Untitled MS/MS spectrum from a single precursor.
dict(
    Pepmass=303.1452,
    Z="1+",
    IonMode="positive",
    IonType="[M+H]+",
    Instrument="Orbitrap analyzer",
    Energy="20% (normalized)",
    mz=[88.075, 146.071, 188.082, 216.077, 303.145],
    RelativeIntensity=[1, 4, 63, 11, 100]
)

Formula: C15H18N4O3
Groups: amide, nitrile, pyridine, morpholine
Smiles: C(#N)c1ccnc(N2CCOC(C(=O)N3CCOCC3)C2)c1
